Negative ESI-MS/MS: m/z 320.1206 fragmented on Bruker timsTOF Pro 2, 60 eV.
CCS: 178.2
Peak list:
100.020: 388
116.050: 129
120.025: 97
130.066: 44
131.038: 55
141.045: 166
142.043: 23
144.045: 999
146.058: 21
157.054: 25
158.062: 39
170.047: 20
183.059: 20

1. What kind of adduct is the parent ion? [M-H]-
2. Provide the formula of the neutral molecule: C19H16FN3O
3. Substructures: lactam; tertiary amine; nitrile; benzene ring; pyrrolidine; aryl fluoride
4. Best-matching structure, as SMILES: N#Cc1ccc(CN2CCC3(C2)C(=O)Nc2ccccc23)c(F)c1
